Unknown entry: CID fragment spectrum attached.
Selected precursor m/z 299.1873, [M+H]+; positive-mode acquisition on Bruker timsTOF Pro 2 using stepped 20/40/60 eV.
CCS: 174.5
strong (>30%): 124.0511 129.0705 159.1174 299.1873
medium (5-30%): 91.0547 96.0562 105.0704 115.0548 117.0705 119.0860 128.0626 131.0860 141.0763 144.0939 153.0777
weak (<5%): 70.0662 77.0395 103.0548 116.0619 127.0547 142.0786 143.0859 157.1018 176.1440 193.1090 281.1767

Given [M+H]+, one obtains M = 299.1873 - 1.0073 = 298.1800 Da.
17 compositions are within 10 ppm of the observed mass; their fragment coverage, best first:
C17H22N4O +2.2 ppm, 95%
C10H19FN10 +7.4 ppm, 82%
C14H23FN4O2 -1.6 ppm, 78%
C14H26N4OS -9.1 ppm, 74%
C15H27N2O2P -3.3 ppm, 55%
m/z 153.0777 fits C17H22N4O (as C6H9N4O+) and rules out C10H19FN10.
Of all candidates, C17H22N4O explains the product ions best (+2.2 ppm, RDBE 9).
Fragment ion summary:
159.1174 C12H15+, loss of C5H8N4O
144.0939 C11H12+, loss of C6H11N4O
129.0705 C10H9+, loss of C7H14N4O
124.0511 C5H6N3O+, loss of C12H17N
96.0562 C4H6N3+, loss of C13H17NO
Hence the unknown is Cc1n[nH]c(CC(=O)N2CCCC2c2cccc(C)c2C)n1, corresponding to C17H22N4O.
